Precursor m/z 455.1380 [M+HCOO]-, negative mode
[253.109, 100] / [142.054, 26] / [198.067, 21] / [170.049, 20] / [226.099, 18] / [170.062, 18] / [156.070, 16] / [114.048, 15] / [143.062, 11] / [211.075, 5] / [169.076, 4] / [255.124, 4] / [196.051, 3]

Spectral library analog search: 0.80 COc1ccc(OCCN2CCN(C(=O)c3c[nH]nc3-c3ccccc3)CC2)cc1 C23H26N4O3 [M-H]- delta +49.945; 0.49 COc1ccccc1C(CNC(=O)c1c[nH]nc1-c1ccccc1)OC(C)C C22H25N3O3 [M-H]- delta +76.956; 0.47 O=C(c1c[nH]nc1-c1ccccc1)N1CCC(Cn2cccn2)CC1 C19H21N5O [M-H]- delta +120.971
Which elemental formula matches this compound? C21H22N4O3S
SMILES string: O=C(c1c[nH]nc1-c1ccccc1)N1CCN(S(=O)(=O)Cc2ccccc2)CC1
Which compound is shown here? 1-(3-phenyl-1H-pyrazole-4-carbonyl)-4-phenylmethanesulfonylpiperazine
Which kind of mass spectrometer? Bruker timsTOF Pro 2
CE: 60 eV
Collision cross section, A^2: 281.4
